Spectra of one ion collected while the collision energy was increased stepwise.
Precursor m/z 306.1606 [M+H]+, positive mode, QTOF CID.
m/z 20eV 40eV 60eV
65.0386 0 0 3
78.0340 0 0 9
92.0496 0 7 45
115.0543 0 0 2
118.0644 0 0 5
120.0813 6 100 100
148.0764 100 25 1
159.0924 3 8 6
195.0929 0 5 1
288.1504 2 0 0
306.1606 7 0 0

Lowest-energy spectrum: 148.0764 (C9H10NO+) on top. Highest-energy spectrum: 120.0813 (C8H10N+) on top.
Fragments: 148.0764 C9H10NO+, 120.0813 C8H10N+, 92.0496 C6H6N+
Formula: C19H19N3O
Smiles: Cc1ccc2cccc(NC(=O)CCCc3ccccn3)c2n1
